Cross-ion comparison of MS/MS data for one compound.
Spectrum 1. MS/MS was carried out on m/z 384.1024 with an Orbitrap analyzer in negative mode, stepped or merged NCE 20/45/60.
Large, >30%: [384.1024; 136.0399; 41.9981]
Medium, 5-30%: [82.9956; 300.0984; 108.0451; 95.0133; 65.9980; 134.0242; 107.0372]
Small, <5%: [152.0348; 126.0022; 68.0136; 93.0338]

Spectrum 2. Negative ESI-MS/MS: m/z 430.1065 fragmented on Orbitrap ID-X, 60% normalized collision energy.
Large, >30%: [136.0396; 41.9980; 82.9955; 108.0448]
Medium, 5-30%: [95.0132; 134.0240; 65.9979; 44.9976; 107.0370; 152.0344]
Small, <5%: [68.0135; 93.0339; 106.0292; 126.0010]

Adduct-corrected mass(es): 385.1097 from 384.1024 as [M-H]-, 385.1083 from 430.1065 as [M+HCOO]-.
1. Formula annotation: C19H19N3O4S
2. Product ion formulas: from the [M+HCOO]- precursor, 136.0396 C7H6NO2-; 134.0240 C7H4NO2-; 108.0448 C6H6NO-; 82.9955 C4H3S-; 41.9980 CNO-
3. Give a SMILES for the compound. c1(C(=O)NC2CC3CC2N(C(=O)Nc2ccc4c(c2)OCO4)C3)cccs1
